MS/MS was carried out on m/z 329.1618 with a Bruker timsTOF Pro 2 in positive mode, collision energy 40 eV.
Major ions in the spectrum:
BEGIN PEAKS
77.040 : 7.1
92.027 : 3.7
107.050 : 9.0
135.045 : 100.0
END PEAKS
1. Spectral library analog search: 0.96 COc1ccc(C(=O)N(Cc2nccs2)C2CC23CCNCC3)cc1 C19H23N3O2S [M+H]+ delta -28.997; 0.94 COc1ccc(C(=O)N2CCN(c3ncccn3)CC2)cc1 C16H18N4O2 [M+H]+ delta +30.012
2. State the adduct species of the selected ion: [M+H]+
3. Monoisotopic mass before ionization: 328.1535
4. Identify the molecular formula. C17H20N4O3
5. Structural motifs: amide, methoxy, benzene ring, pyrimidine
6. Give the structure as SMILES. C(=O)(NCCNC(=O)c1cncnc1CC)c1ccc(OC)cc1
